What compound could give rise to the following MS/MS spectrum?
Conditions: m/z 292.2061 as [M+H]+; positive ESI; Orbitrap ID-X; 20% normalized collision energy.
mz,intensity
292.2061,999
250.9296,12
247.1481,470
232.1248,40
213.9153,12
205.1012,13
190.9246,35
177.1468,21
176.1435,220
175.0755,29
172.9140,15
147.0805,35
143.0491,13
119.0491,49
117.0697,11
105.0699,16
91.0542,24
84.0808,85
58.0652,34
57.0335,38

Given [M+H]+, one obtains M = 292.2061 - 1.0073 = 291.1988 Da.
Within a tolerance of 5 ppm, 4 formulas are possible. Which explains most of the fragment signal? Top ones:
C21H25N +0.4 ppm, 78%
C11H23F2N7 +1.8 ppm, 74%
C13H29N3O2S +2.7 ppm, 54%
C18H26FNO -3.5 ppm, 44%
The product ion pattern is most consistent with C21H25N (mass error +0.4 ppm, RDBE 10).
Product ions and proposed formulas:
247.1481 C19H19+, loss of dimethylamine or ethylamine (C2H7N)
232.1248 C18H16+, loss of C3H10N
176.1435 C12H18N+, loss of C9H8
84.0808 C5H10N+, loss of C16H16
58.0652 C3H8N+, loss of C18H18; dimethyliminium
Top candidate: Melitracen, C21H25N, SMILES CN(C)CCC=C1c2ccccc2C(C)(C)c2ccccc21
